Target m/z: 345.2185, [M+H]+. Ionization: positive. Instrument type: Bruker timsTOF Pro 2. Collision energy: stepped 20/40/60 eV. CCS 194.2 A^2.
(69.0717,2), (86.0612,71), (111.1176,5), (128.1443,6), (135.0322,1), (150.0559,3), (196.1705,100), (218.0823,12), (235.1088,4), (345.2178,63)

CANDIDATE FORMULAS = C11H30FN6O3P (+3.3 ppm), C20H28N2O3 (+3.6 ppm), C20H28F4 (-4.3 ppm), C16H32F3O2P (+5.9 ppm), C25H28O (-8.1 ppm); 26 CHNOPSFCl formulas within 10 ppm
FORMULA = C20H28N2O3
FRAGMENTS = 218.0823 C12H12NO3+; 196.1705 C12H22NO+; 86.0612 C4H8NO+
SMILES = COc1cc(C#N)ccc1OCCCC(=O)NC1CCCC(C)C1C
